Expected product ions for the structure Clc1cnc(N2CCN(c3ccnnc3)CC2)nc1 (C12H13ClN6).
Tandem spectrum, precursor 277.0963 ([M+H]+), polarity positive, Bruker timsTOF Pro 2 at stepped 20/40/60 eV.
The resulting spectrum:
# LARGE (>30%)
182.0485 277.0966
# MEDIUM (5-30%)
94.0531 112.9906 122.0719 183.0462
# SMALL (<5%)
78.0347 81.0454 85.9794 95.0611 130.0173 140.0023 142.0173 154.0172 156.0330 167.0250
CCS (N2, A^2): 165.0
